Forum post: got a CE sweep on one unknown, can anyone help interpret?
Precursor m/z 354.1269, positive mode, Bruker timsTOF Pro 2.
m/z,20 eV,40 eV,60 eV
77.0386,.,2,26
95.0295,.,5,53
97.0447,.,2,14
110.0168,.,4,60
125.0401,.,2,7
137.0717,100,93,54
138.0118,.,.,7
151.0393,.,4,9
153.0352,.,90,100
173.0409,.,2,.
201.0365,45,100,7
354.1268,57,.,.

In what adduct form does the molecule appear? [M+H]+. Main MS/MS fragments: 201.0365 C9H7F2O3+, 153.0352 C8H6FO2+, 77.0386 C6H5+. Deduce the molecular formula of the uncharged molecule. C16H17F2N3O4. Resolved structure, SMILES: C(=O)(NCc1cc2n(n1)CCCO2)c1ccc(OC)cc1OC(F)F.
